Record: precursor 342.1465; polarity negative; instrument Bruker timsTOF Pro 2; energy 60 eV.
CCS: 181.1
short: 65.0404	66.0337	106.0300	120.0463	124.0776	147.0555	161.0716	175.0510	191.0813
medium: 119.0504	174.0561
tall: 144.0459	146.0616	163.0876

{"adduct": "[M-H]-", "formula": "C18H21N3O4", "smiles": "Cc1ccc(C(C)NC(=O)NC(C)c2ccc3c(c2)NC(=O)CO3)o1"}
